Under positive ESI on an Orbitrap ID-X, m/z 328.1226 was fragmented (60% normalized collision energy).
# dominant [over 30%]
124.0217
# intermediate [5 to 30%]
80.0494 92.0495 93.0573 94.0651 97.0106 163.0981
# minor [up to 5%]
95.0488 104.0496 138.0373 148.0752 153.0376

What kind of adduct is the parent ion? [M+H]+
What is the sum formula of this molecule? C16H17N5OS
Which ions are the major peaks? 163.0981 C8H11N4+, 138.0373 C7H8NS+, 104.0496 C7H6N+, 94.0651 C6H8N+, 93.0573 C6H7N+, 92.0495 C6H6N+
Write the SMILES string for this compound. c1ccccc1NC(=O)CSc1ccc2nnc(C(C)C)n2n1
